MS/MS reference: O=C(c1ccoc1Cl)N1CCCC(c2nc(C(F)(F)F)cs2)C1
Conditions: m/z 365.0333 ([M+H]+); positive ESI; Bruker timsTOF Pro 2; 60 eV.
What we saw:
72.9847=0.14
86.9639=0.27
100.9795=0.05
128.9744=1.00 C5H2ClO2+
CCS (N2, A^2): 167.8
